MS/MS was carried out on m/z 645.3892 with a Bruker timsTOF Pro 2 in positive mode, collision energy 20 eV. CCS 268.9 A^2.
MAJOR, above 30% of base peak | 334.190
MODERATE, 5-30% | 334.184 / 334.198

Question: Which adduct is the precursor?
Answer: [2M+Na]+
Question: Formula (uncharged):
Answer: C19H25N3O
